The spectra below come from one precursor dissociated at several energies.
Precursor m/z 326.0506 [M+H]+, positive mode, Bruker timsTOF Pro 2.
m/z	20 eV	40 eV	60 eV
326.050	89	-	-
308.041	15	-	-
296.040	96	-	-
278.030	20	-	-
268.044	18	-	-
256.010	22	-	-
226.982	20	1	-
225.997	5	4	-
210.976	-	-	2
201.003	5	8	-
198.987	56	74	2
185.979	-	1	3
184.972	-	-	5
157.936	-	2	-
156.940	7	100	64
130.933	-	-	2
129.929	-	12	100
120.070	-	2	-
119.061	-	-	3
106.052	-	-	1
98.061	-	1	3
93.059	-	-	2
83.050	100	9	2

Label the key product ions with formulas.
308.041 C13H15BrN3O+, 296.040 C12H15BrN3O+, 278.030 C12H13BrN3+, 268.044 C11H15BrN3+, 256.010 C9H11BrN3O+, 226.982 C8H8BrN2O+, 198.987 C7H8BrN2+, 156.940 C4H2BrN2+
MolecularFormula:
C13H16BrN3O2
Propose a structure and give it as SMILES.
CC(C)c1ncc(Br)c(C(=O)NC2C3COCC32)n1
